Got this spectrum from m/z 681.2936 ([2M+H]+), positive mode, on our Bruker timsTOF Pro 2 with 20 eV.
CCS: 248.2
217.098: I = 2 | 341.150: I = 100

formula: C19H20N2O4
precursor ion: C38H41N4O8+
name: N-[2-(4-methoxyphenoxy)ethyl]-2-oxo-1,2,3,4-tetrahydroquinoline-4-carboxamide
smiles: COc1ccc(OCCNC(=O)C2CC(=O)Nc3ccccc32)cc1
